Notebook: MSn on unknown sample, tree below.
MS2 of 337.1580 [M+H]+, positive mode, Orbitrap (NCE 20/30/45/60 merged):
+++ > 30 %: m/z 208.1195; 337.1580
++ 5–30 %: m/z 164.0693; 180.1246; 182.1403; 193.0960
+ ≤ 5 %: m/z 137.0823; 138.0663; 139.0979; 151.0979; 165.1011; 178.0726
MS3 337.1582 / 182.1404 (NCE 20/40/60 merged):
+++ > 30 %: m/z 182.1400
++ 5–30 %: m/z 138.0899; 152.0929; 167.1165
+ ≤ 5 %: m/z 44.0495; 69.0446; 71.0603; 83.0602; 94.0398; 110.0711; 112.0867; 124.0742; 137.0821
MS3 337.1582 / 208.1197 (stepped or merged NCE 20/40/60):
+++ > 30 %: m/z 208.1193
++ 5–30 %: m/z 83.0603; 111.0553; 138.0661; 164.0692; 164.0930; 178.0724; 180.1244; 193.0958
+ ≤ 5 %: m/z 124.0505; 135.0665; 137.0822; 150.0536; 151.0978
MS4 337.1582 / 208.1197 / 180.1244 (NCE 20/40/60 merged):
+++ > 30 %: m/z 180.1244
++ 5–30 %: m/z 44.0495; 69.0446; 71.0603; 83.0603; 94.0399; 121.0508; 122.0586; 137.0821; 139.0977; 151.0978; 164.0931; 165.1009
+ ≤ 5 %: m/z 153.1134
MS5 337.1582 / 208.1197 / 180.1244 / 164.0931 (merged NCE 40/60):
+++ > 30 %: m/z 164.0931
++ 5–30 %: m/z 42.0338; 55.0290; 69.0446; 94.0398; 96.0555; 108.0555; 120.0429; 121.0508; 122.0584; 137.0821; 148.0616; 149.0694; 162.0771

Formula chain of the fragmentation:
C15H19F2N6O+, minus C7H3F2NO gives C8H16N5+
C15H19F2N6O+, minus C6H5F2N gives C9H14N5O+, minus CO gives C8H14N5+, minus CH4 gives C7H10N5+
Q: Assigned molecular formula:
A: C15H18F2N6O
Q: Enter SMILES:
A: CN(C)c1ncc(NC(=O)Nc2cc(F)cc(F)c2)c(N(C)C)n1
